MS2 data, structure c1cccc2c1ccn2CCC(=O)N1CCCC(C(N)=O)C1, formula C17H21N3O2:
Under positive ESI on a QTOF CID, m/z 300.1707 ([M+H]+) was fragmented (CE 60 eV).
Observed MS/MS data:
strong (>30%): 130.066 [C9H8N+]
medium (5-30%): 77.040 [C6H5+] 84.082 [C5H10N+] 103.055
weak (<5%): 112.077 [C6H10NO+] 128.050 [C9H6N+]
CCS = 164.7
